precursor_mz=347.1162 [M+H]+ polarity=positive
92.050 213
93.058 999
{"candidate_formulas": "C13H22ClF3N2OS (-1.2 ppm), C18H19ClN2O3 (+1.5 ppm), C12H26O7S2 (-8.9 ppm); 89 CHNOPSFCl formulas within 10 ppm", "formula": "C18H19ClN2O3", "fragments": "93.058 C6H7N+, 92.050 C6H6N+", "groups": "amide, benzene ring, pyridine, aryl chloride", "smiles": "CC1CCOC1C(=O)Nc1ccc(OCc2cccnc2)c(Cl)c1", "instrument": "Bruker timsTOF Pro 2", "collision_energy": "60 eV", "ccs": "174.0"}
